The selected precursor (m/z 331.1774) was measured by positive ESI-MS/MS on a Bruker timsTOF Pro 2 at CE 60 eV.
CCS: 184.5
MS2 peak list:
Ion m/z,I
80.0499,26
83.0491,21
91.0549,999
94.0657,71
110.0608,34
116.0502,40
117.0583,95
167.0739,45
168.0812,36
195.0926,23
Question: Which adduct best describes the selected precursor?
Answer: [M+H]+
Question: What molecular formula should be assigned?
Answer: C17H22N4O3
Question: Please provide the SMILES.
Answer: COC1(c2nc(Cc3ccccc3)no2)CCN(CC(N)=O)CC1
Question: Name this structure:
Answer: 2-[4-(3-benzyl-1,2,4-oxadiazol-5-yl)-4-methoxypiperidin-1-yl]acetamide
